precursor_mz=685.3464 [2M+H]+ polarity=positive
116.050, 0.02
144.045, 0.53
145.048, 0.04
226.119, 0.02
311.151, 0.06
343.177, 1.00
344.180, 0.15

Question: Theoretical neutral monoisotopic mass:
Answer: 342.1692
Question: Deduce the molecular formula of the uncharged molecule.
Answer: C18H22N4O3
Question: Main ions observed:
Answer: 343.177 C18H23N4O3+, 311.151 C17H19N4O2+, 144.045 C9H6NO+
Question: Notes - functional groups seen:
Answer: amide, methoxy, urea, benzene ring, indole, piperidine
Question: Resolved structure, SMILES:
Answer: COCCN1C(=O)NC2CN(C(=O)c3cccc4cc[nH]c34)CCC21
Question: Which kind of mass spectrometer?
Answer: Bruker timsTOF Pro 2
Question: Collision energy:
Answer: 20/40/60 eV combined
Question: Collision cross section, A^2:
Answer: 249.1
